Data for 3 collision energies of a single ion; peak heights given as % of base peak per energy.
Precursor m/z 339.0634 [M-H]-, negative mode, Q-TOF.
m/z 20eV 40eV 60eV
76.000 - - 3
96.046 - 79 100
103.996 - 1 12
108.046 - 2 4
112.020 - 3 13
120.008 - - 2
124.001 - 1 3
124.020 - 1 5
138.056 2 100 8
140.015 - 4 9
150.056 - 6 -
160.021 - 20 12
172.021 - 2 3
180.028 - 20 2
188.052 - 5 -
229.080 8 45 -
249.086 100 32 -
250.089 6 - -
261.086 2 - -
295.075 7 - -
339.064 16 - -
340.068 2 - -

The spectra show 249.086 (C10H12F3N2O2-) as the strongest signal at low energy, with 96.046 (C5H6NO-) taking its place at high energy.
Molecular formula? C12H15F3N2O4S
Enter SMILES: O=C(NC1(C(=O)O)CCSC1)C1CC(=O)N(CC(F)(F)F)C1
